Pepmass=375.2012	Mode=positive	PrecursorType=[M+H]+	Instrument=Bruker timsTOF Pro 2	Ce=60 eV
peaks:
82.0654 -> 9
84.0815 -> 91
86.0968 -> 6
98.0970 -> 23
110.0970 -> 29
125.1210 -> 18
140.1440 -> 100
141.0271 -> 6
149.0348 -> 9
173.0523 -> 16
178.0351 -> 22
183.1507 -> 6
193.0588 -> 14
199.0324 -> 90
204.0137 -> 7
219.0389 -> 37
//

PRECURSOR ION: C17H26F3N4O2+
FRAGMENTS: 199.0324 C8H5F2N2O2+; 140.1440 C9H18N+; 84.0815 C5H10N+
DIAGNOSTIC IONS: 84.0815 = tetrahydropyridinium (piperidine type)
FORMULA: C17H25F3N4O2
SMILES: COc1cc(C(F)(F)F)ncc1NC(=O)NC1CCN(CC(C)C)CC1
